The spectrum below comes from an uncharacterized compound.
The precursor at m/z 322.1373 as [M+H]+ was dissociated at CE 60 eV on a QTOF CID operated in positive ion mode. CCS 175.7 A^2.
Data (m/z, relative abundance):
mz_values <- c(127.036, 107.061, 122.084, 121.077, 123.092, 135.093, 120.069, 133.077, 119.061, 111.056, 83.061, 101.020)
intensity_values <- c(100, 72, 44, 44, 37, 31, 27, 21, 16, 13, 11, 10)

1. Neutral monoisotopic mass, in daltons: 321.1289
2. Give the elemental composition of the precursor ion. C16H18F2N3O2+
3. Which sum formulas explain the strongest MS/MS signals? 127.036 C7H5F2+, 123.092 C7H11N2+, 122.084 C7H10N2+, 120.069 C7H8N2+, 107.061 C6H7N2+
4. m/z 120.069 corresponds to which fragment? C7H8N2+
5. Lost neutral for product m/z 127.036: C9H13N3O2
6. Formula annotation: C16H17F2N3O2
7. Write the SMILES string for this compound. Cn1ccnc1C1OCCC1C(=O)NCc1ccc(F)c(F)c1
